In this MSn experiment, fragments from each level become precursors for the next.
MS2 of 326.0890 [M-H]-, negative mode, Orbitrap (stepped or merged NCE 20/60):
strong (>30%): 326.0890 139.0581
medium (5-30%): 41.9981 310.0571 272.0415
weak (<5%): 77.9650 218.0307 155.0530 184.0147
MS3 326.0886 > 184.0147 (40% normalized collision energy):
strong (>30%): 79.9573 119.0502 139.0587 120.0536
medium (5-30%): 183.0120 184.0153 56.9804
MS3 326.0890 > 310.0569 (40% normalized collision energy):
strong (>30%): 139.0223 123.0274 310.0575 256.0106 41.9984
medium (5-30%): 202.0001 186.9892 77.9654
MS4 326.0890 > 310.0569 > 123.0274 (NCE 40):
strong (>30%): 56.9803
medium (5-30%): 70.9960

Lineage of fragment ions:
C15H20NO3S2- -(CH4)-> C14H16NO3S2- -(C7H9NO3S)-> C7H7S-
- Elemental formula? C15H21NO3S2
- Elucidated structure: CC(C)(C)c1ccc(S(=O)(=O)NC(=O)C2CC=CCC2)s1
